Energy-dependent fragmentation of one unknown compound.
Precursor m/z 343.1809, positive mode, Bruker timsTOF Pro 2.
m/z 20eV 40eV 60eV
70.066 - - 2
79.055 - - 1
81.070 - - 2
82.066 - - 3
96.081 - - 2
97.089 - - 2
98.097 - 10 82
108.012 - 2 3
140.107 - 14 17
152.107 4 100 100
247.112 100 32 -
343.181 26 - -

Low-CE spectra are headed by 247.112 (C10H19N2O3S+); high-CE spectra are headed by 152.107 (C9H14NO+).
Adduct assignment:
[M+H]+
For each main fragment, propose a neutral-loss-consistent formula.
247.112 C10H19N2O3S+, 152.107 C9H14NO+, 140.107 C8H14NO+, 98.097 C6H12N+
Empirical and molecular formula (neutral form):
C15H26N4O3S
Give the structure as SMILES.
Cc1cc(C)n(CC2CCCCN2C(=O)CCNS(C)(=O)=O)n1
